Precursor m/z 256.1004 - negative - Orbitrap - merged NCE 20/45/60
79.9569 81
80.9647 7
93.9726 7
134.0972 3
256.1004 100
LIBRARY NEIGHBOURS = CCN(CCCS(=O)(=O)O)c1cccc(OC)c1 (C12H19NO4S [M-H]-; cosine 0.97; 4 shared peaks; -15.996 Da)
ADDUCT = [M-H]-
NEUTRAL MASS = 257.1086
FORMULA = C12H19NO3S
FRAGMENTS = 93.9726 CH2O3S-, 80.9647 HO3S-, 79.9569 O3S-
DIAGNOSTIC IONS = 79.9569 = SO3 radical anion
CLASS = Benzene and substituted derivatives / Toluenes
SMILES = CCN(CCCS(=O)(=O)O)c1cccc(C)c1
